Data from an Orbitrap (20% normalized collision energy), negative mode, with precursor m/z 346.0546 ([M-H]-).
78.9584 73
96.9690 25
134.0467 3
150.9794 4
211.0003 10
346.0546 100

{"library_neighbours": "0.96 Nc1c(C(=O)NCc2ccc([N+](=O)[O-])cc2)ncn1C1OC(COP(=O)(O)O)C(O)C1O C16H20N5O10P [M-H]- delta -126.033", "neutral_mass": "347.0631", "formula": "C10H14N5O7P", "precursor_ion": "C10H13N5O7P-", "diagnostic_ions": "134.0467 = deprotonated adenine, 96.9690 = dihydrogen phosphate, 78.9584 = metaphosphate", "class": "Nucleosides, nucleotides, and analogues > Purine nucleotides > Purine ribonucleotides", "np_class": "Carbohydrates / Nucleosides", "smiles": "O1C(COP(=O)(O)O)C(O)C(O)C1n1cnc2c(N)ncnc21", "name": "5'-adenylic acid", "reported_from": "Homo sapiens, Caenorhabditis elegans, Phaseolus vulgaris, Arabidopsis thaliana"}
